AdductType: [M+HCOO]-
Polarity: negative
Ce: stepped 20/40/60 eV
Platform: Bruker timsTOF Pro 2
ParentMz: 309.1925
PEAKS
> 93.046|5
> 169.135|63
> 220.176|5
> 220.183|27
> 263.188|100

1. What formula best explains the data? C14H24N4O
2. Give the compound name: 3-[(3-methyl-1H-pyrazol-4-yl)methyl]-1-[(4-methylcyclohexyl)methyl]urea
3. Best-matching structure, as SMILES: Cc1n[nH]cc1CNC(=O)NCC1CCC(C)CC1
